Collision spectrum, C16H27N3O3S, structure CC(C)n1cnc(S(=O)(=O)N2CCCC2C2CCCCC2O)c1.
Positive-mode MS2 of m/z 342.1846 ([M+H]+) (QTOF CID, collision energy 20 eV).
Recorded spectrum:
strong (>30%): 190.065 242.096 [C10H16N3O2S+] 324.174 [C16H26N3O2S+]
medium (5-30%): 135.117 [C10H15+] 150.128 [C10H16N+] 202.065 [C7H12N3O2S+] 342.186 [C16H28N3O3S+]
weak (<5%): 151.136 [C10H17N+] 159.060 173.039
CCS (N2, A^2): 179.1
